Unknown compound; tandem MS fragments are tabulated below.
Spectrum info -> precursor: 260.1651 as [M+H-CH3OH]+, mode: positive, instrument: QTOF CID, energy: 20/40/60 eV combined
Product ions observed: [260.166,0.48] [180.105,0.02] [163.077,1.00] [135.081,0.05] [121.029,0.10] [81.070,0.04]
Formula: C17H25NO3
Smiles: CCCOc1cccc(C(=O)NCC2(COC)CCC2)c1
